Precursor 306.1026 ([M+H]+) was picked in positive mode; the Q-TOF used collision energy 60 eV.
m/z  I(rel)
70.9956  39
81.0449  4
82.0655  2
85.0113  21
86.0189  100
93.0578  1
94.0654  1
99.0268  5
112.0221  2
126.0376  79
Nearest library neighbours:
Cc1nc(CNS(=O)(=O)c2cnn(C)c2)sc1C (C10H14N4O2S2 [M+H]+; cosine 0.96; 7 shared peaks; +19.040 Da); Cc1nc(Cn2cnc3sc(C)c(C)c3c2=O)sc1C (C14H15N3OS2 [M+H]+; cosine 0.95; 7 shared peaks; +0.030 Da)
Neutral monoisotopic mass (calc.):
305.0946
Top-ranked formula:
C13H15N5O2S
Assigned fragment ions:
126.0376 C6H8NS+
Detected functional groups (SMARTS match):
imidazole; thiazole; pyrimidine
Give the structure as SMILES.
Cc1nc(Cn2cnc3c2c(=O)n(C)c(=O)n3C)sc1C
Exam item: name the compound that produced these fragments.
7-[(4,5-dimethyl-1,3-thiazol-2-yl)methyl]-1,3-dimethyl-2,3,6,7-tetrahydro-1H-purine-2,6-dione
